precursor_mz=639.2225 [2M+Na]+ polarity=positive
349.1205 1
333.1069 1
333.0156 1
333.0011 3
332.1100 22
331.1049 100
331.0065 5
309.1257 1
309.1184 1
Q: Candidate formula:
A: C18H16N2O3
Q: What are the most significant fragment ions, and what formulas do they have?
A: 331.1049 C18H16N2NaO3+
Q: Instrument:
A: Bruker timsTOF Pro 2
Q: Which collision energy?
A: 20 eV
Q: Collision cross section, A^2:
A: 284.5
